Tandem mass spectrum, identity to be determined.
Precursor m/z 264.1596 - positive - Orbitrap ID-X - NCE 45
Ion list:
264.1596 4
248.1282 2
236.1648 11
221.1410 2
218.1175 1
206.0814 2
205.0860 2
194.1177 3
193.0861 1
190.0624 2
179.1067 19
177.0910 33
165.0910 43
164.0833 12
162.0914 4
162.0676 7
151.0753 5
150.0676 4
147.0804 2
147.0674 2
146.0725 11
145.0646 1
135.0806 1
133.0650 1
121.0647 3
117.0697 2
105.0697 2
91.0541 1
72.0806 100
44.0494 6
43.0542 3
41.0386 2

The [M+H]+ assignment implies a neutral mass of 264.1596 - 1.0073 = 263.1523 Da.
6 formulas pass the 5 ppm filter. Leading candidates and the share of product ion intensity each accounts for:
C15H21NO3 +0.7 ppm, 99%
C8H21N7OS -1.9 ppm, 42%
C10H22ClN5O +3.9 ppm, 46%
C9H22N5O2P +4.6 ppm, 81%
The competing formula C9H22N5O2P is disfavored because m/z 206.0814, explained by C15H21NO3 as C11H12NO3+, is not a subformula ion of it.
In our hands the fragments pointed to C15H21NO3: +0.7 ppm, RDBE 6.
Annotated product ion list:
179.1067 C11H15O2+, loss of C4H7NO
177.0910 C11H13O2+, loss of C4H9NO
165.0910 C10H13O2+, loss of C5H9NO
164.0833 C10H12O2+, loss of C5H10NO
72.0806 C4H10N+, loss of C11H12O3
In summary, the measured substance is CCCN1CCc2cc(OC)c(OC)cc2CC1=O, of composition C15H21NO3.
